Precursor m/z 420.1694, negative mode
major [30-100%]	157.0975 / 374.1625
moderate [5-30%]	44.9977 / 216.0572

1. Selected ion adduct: [M+HCOO]-
2. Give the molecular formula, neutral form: C18H22FN5O3
3. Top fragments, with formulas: 374.1625 C18H21FN5O3-, 157.0975 C7H13N2O2-
4. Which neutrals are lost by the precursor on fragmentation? CH2O2 (formic acid from the adduct) to 374.1625
5. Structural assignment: COCC(=O)N1CCN(C(=O)NCc2ccc(-n3ccnc3)c(F)c2)CC1
6. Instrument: Orbitrap ID-X
7. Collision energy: NCE 20%
